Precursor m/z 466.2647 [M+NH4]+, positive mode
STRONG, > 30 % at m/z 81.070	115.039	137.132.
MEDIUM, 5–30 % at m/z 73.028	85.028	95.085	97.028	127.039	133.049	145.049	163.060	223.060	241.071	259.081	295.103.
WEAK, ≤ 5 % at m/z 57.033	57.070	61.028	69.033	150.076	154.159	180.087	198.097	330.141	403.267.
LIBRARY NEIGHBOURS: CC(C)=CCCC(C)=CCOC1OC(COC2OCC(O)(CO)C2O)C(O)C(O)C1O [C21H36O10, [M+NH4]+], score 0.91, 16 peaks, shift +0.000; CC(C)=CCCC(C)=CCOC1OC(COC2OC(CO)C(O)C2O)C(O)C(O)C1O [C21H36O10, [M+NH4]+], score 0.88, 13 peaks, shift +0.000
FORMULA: C21H36O10
RDBE: 4
SMILES: C=CC(C)(CCC=C(C)C)OC1OC(COC2OCC(O)C(O)C2O)C(O)C(O)C1O
NAME: (R)-Linalyl beta-vicianoside
INSTRUMENT: Orbitrap ID-X
COLLISION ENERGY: 20% (normalized)
